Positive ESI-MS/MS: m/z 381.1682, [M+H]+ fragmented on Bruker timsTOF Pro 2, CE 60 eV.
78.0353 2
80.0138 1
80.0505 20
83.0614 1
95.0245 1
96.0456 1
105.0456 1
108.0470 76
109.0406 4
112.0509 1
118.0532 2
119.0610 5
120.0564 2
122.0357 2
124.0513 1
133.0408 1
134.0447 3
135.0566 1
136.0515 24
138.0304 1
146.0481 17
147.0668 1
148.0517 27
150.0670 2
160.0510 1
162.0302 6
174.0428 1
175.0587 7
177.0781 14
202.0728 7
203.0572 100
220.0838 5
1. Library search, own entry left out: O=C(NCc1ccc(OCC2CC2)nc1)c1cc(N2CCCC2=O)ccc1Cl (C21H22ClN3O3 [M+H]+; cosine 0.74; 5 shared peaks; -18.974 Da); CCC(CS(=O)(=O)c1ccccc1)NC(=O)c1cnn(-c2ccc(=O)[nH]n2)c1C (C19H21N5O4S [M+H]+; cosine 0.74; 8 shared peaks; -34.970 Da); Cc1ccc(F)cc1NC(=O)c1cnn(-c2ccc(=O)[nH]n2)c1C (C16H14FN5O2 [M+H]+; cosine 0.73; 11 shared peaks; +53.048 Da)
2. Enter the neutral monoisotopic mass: 380.1597
3. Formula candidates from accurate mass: C17H29ClO7 (+2.0 ppm), C19H20N6O3 (+3.2 ppm), C19H22F6O (+9.0 ppm); 101 CHNOPSFCl formulas within 10 ppm
4. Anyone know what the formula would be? C19H20N6O3
5. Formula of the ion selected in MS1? C19H21N6O3+
6. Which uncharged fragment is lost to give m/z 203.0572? C10H14N2O
7. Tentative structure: Cc1c(C(=O)NCc2ccc(OCC3CC3)nc2)cnn1-c1ccc(=O)[nH]n1
